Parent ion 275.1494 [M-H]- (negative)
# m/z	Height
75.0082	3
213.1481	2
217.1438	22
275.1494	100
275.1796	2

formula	C13H24O6
fragments	217.1438 C11H21O4-
groups	carboxylic acid, long alkyl chain
smiles	O=C(O)COCCCCCCCCCOCC(=O)O
instrument	Orbitrap ID-X
collision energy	20% (normalized)
